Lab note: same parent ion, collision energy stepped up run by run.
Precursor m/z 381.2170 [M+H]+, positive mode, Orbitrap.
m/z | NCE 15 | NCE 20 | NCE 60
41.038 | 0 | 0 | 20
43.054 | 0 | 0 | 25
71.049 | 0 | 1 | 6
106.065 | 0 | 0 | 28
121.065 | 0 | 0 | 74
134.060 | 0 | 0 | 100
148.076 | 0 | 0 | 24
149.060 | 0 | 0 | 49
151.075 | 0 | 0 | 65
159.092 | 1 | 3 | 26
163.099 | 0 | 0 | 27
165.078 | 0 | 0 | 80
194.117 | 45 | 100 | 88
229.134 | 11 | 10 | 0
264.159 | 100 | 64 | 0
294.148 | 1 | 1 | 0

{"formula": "C23H28N2O3", "smiles": "CCOc1ccc(C(CNC(=O)C(C)C)c2c[nH]c3ccccc23)cc1OC"}
